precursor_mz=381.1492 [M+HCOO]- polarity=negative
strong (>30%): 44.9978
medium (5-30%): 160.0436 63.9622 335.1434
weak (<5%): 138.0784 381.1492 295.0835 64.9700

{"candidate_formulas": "C17H24N2O3S (+0.7 ppm), C16H29ClO3S (-4.7 ppm), C13H23F2N4O2P (-5.0 ppm); 25 CHNOPSFCl formulas within 5 ppm", "formula": "C17H24N2O3S", "fragments": "335.1434 C17H23N2O3S-, 160.0436 C6H10NO2S-, 63.9622 O2S-", "groups": "sulfone, urea, benzene ring, pyrrolidine", "smiles": "c1(C(C)C)ccccc1CNC(=O)N1CC2CCS(=O)(=O)C2C1", "instrument": "Orbitrap ID-X, MSn scans merged into one pseudo-MS2", "collision_energy": "stepped or merged NCE 15/20/40/60"}
